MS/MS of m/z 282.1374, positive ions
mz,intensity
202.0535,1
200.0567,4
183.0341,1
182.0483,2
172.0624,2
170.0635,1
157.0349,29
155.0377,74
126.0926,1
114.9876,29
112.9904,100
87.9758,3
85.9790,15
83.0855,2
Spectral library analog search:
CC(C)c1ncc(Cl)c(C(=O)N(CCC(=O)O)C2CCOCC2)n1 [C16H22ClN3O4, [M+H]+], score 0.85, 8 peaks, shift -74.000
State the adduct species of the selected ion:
[M+H-H2O]+
Give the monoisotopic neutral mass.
299.1401
Which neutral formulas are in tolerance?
C7H22ClN9S (-0.2 ppm), C14H22ClN3O2 (+2.1 ppm), C12H26FNO2S2 (+6.0 ppm), C10H26N3O3PS (-8.6 ppm), C17H18FN3O (-9.0 ppm); 27 CHNOPSFCl formulas within 10 ppm
Determine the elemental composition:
C14H22ClN3O2
Main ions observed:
200.0567 C8H11ClN3O+; 155.0377 C7H8ClN2+; 112.9904 C4H2ClN2+
Structure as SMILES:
CC(C)CC(O)CNC(=O)c1nc(C(C)C)ncc1Cl
Instrument:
Bruker timsTOF Pro 2
CE:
40 eV
Collision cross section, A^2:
168.9
